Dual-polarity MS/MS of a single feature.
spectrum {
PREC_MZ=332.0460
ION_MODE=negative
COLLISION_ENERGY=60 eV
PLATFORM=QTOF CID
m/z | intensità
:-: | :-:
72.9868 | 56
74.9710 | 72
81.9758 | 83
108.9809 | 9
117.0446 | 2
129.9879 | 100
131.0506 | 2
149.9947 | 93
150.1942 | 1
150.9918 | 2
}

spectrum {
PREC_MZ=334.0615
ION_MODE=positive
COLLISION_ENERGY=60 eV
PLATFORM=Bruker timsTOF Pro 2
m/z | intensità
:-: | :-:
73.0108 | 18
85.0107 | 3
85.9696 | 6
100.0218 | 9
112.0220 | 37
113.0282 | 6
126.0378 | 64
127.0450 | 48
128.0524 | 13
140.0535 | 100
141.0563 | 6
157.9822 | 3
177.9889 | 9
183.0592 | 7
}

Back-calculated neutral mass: 333.0533 from 332.0460 as [M-H]-; 333.0542 from 334.0615 as [M+H]+.
{"formula": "C11H13F2N5OS2", "fragments": "from the [M+H]+ precursor, 183.0592 C8H11N2OS+; 177.9889 C4H2F2N3OS+; 128.0524 C6H10NS+; 112.0220 C5H6NS+; 100.0218 C4H6NS+", "smiles": "Cc1cnc(C(C)CNC(=O)Nc2nnc(C(F)F)s2)s1"}
